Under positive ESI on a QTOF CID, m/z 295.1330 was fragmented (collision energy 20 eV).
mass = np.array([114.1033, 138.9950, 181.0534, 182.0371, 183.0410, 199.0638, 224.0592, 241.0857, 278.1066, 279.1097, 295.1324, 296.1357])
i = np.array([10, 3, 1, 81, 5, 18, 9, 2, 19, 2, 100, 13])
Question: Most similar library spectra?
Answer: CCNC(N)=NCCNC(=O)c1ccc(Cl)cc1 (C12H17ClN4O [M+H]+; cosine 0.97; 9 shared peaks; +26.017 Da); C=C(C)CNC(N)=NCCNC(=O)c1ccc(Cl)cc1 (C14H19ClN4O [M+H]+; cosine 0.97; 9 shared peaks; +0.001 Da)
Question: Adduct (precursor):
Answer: [M+H]+
Question: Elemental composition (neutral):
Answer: C14H19ClN4O
Question: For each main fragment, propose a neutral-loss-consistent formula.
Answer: 278.1066 C14H17ClN3O+, 224.0592 C10H11ClN3O+, 182.0371 C9H9ClNO+, 138.9950 C7H4ClO+, 114.1033 C5H12N3+
Question: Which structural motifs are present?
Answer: amide, guanidine, benzene ring, aryl chloride
Question: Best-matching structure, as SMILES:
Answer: NC(=NCCNC(=O)c1ccc(Cl)cc1)NCC1CC1
